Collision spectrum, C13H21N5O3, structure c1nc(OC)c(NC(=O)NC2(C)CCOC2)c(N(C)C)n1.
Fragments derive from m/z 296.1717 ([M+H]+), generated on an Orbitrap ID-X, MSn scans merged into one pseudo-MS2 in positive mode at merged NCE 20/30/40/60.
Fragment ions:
mz,intensity
43.0177,4
69.0446,2
85.0646,3
96.0555,3
125.0581,18
126.0660,5
139.0612,15
151.0375,3
151.0613,4
154.0847,40
169.1084,100
180.0641,5
195.0877,31
296.1721,11
